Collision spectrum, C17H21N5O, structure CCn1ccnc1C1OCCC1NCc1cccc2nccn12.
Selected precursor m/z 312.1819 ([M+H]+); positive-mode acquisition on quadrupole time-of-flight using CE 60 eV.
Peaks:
77.0396/10
78.0347/11 C5H4N+
81.0456/10 C4H5N2+
95.0613/3 C5H7N2+
104.0502/22 C7H6N+
105.0471/5 C6H5N2+
109.0770/10 C6H9N2+
118.0533/2 C7H6N2+
119.0614/24 C7H7N2+
123.0927/3 C7H11N2+
130.0532/3 C8H6N2+
131.0611/100 C8H7N2+
143.0617/3 C9H7N2+
146.0721/9 C8H8N3+
Ion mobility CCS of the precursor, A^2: 170.3
